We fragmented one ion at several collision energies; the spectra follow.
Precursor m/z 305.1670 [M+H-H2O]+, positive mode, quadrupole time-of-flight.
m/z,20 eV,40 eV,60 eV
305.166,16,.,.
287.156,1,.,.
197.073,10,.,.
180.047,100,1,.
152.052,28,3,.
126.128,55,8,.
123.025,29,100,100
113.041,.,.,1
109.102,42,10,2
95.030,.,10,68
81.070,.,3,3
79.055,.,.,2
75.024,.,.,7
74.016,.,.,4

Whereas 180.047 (C9H7FNO2+) is the most intense fragment under gentle conditions, 123.025 (C7H4FO+) prevails under harsh ones.
{"fragments": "197.073 C9H10FN2O2+; 180.047 C9H7FNO2+; 152.052 C8H7FNO+; 126.128 C8H16N+; 123.025 C7H4FO+; 109.102 C8H13+; 95.030 C6H4F+", "formula": "C17H23FN2O3", "smiles": "O=C(CNC(=O)c1ccc(F)cc1)NCC1(O)CCCCCC1"}
